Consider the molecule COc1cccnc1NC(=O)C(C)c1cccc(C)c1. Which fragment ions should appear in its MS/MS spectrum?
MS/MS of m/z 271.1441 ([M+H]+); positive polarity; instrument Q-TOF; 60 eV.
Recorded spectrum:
Product m/z	RelativeIntensity
77.039	0.19
79.055	0.04
82.053	0.25
91.055	0.69
93.071	0.06
103.055	0.20
104.063	0.17
110.048	1.00
115.055	0.13
117.071	0.29
119.086	0.28
125.072	0.11
Collision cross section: 162.9
